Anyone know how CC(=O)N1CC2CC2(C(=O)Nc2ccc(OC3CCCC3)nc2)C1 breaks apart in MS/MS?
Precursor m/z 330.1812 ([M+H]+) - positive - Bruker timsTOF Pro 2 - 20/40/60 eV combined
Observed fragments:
+++, > 30 %	110.0605 [C6H8NO+] 262.1196 [C13H16N3O3+]
++, 5–30 %	82.0660 [C5H8N+] 92.0501 [C6H6N+] 152.0712 [C8H10NO2+]
+, ≤ 5 %	67.0428 [C4H5N+] 81.0346 [C5H5O+] 137.0351 [C6H5N2O2+] 330.1823 [C18H24N3O3+]
